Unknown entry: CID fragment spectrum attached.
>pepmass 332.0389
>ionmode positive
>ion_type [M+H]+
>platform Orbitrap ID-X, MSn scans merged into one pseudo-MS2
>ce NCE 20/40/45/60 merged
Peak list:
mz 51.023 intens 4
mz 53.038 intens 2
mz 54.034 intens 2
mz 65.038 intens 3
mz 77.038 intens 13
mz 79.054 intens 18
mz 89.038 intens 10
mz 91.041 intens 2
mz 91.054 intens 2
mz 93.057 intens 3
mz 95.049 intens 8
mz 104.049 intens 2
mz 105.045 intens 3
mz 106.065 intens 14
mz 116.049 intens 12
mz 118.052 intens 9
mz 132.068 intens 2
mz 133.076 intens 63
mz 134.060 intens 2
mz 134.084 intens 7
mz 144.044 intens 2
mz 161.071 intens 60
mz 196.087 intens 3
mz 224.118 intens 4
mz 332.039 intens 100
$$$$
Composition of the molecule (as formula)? C15H14BrN3O. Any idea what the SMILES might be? O=C(Nc1ccccc1Br)c1ncnc2c1CCCC2.
